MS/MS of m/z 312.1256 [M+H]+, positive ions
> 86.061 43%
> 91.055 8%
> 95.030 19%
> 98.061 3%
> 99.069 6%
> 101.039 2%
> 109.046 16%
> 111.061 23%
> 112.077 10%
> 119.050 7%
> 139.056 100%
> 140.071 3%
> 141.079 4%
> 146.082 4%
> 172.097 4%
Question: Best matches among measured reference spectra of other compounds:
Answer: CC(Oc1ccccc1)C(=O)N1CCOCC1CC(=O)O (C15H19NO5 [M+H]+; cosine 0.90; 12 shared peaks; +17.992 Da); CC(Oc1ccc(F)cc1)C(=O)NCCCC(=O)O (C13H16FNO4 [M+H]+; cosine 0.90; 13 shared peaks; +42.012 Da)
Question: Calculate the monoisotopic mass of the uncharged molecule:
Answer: 311.1169
Question: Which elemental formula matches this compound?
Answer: C15H18FNO5
Question: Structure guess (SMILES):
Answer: CC(Oc1cccc(F)c1)C(=O)N1CCOCC1CC(=O)O
Question: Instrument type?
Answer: Bruker timsTOF Pro 2
Question: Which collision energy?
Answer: 40 eV
